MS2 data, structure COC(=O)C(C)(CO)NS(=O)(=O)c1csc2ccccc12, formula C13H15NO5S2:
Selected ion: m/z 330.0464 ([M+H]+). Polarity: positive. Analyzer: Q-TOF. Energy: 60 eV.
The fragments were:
strong (>30%): 89.0392 121.0109 133.0110 [C8H5S+]
medium (5-30%): 149.0060
weak (<5%): 77.0388 [C6H5+]
Ion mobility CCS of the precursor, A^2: 178.6
